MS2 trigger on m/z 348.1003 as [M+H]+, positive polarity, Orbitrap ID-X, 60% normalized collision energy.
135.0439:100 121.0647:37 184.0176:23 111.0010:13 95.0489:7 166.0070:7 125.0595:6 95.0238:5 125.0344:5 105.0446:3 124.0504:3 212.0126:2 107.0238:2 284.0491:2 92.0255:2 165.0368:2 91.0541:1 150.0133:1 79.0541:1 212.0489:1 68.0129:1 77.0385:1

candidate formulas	C13H21ClF3NO2S (-1.0 ppm), C16H17N3O4S (-2.7 ppm), C20H9N7 (+3.1 ppm), C14H11F2N7O2 (-3.5 ppm), C13H19Cl2N5O2 (+4.2 ppm); 43 CHNOPSFCl formulas within 5 ppm
formula	C16H17N3O4S
precursor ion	C16H18N3O4S+
fragments	184.0176 C6H6N3O2S+; 135.0439 C8H7O2+; 121.0647 C8H9O+
smiles	COc1ccc(C(=O)CSc2ncc(C(=O)OCC)c(N)n2)cc1
name	ethyl 4-amino-2-({2-[4-(methyloxy)phenyl]-2-oxoethyl}sulfanyl)pyrimidine-5-carboxylate
